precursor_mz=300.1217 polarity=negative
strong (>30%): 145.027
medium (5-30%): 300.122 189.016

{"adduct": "[M-H]-", "formula": "C15H18F3NO2", "fragments": "145.027 C7H4F3-", "rdbe": "6", "smiles": "c1(C(F)(F)F)cccc(C(=O)NCC2(C)CCOCC2)c1", "instrument": "Orbitrap ID-X", "collision_energy": "NCE 45%"}
